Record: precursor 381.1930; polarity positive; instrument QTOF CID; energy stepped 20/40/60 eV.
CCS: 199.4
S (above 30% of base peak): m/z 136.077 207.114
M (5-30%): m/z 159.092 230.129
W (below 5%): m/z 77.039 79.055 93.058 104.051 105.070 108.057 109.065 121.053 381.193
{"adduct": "[M+H]+", "formula": "C21H24N4O3", "groups": "amide; methoxy; tertiary amine; benzene ring", "smiles": "CCc1ccc(-c2noc(CN(C)CC(=O)Nc3cccc(OC)c3)n2)cc1"}
